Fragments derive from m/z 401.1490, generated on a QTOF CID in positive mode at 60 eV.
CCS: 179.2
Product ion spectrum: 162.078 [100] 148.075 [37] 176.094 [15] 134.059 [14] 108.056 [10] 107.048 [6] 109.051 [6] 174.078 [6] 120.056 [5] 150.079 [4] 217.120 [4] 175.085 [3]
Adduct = [M+H]+
Formula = C19H21ClN6O2
Smiles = Cc1cc(N2CCN(C(=O)COc3ccc(Cl)cc3C)CC2)n2ncnc2n1
